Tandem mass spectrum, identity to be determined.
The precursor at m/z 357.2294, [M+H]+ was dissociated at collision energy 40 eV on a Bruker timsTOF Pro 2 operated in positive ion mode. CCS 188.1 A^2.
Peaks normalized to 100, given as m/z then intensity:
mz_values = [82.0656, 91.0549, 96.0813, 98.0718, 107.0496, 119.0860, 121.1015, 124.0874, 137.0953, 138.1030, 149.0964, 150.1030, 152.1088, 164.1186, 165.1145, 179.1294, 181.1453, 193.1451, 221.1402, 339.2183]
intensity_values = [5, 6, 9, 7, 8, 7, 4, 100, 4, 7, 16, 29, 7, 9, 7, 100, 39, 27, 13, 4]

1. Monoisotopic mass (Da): 356.2212
2. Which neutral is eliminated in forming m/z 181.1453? C11H12O2
3. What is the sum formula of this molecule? C20H28N4O2
4. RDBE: 9
5. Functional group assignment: amide; benzene ring; piperidine
6. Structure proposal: CCc1nc(C2CCN(C(=O)COc3ccc(C(C)C)cc3)CC2)n[nH]1
